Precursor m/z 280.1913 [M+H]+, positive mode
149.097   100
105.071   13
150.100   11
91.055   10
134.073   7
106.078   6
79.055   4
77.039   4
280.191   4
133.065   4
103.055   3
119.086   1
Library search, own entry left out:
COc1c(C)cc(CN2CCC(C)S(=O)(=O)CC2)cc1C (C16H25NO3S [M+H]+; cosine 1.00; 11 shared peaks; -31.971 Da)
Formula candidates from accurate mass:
C9H25N7OS (-0.4 ppm), C13H26FNO4 (-2.0 ppm), C16H25NO3 (+2.1 ppm), C10H26N5O2P (+5.8 ppm), C9H22FN7O2 (+7.6 ppm); 9 CHNOPSFCl formulas within 10 ppm
Proposed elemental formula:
C16H25NO3
Fragment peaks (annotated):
149.097 C10H13O+; 134.073 C9H10O+; 106.078 C8H10+; 105.071 C8H9+; 91.055 C7H7+
Which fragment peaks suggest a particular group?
91.055 = benzyl/tropylium, 77.039 = phenyl
Inferred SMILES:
Cc1cc(CN2CC(OC)CC2CO)cc(C)c1OC
Which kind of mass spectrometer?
Bruker timsTOF Pro 2
CE:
stepped 20/40/60 eV
CCS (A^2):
168.0
